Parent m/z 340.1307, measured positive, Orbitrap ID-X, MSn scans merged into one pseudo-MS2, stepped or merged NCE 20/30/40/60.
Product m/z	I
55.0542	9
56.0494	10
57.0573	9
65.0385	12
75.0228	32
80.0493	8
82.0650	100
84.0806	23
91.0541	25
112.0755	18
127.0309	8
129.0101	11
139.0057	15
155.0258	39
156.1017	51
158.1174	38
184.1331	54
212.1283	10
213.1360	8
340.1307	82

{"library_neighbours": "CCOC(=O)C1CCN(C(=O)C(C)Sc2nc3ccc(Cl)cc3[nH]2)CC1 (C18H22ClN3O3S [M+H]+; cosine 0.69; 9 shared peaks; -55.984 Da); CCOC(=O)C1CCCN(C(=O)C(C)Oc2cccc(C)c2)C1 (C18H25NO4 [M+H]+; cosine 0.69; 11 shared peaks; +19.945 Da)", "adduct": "[M+H]+", "neutral_mass": "339.1237", "formula": "C17H22ClNO4", "fragments": "184.1331 C10H18NO2+, 158.1174 C8H16NO2+, 156.1017 C8H14NO2+, 155.0258 C8H8ClO+, 91.0541 C7H7+, 84.0806 C5H10N+, 82.0650 C5H8N+, 75.0228 C6H3+", "groups": "ester, amide, benzene ring, piperidine, aryl chloride", "smiles": "c1c(Cl)cccc1OC(C)C(=O)N1CCC(C(=O)OCC)CC1"}
